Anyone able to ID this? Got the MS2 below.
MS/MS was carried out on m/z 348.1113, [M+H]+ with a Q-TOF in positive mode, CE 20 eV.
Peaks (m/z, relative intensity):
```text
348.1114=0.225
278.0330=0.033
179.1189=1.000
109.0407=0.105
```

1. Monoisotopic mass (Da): 347.1028
2. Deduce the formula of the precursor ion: C13H17F3N5OS+
3. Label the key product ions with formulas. 278.0330 C8H7F3N5OS+; 179.1189 C10H15N2O+; 109.0407 C5H5N2O+
4. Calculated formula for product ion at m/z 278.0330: C8H7F3N5OS+
5. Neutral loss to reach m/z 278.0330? C5H10
6. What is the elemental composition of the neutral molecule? C13H16F3N5OS
7. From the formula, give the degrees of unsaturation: 7
8. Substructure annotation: amide, pyrazole, trifluoromethyl
9. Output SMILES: C(=O)(Nc1nnc(C(F)(F)F)s1)c1cc(C)n(C(CC)CC)n1
